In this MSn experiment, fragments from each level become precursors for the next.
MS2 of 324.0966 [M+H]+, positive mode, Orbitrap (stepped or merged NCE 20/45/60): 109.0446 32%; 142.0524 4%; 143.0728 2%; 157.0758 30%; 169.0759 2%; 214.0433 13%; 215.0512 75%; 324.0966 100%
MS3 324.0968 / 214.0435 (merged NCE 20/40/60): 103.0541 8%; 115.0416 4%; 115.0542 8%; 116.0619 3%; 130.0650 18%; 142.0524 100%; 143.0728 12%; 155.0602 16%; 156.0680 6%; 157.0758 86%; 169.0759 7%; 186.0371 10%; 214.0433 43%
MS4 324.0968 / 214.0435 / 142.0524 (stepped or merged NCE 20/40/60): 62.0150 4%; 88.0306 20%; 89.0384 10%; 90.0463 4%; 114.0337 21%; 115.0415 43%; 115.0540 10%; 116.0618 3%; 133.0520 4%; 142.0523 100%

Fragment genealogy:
C18H15FN3S+, minus C7H7F gives C11H8N3S+
1. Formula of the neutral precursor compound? C18H14FN3S
2. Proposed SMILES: c1cccc(F)c1CSc1nnc2cc(C)c3ccccc3n12
